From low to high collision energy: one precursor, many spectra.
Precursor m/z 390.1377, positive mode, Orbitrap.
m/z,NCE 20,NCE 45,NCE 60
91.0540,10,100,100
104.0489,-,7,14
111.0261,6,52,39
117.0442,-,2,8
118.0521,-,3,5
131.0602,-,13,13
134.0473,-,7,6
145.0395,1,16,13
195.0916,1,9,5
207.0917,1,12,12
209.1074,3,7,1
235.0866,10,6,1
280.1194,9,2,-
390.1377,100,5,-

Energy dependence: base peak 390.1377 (C21H20N5OS+) at low CE -> 91.0540 (C7H7+) at high CE.
- Ion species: [M+H]+
- Peak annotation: 111.0261 C6H7S+, 91.0540 C7H7+
- So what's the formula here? C21H19N5OS
- SMILES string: O=C(NCCc1cccs1)c1nnn(Cc2ccccc2)c1-c1ccncc1
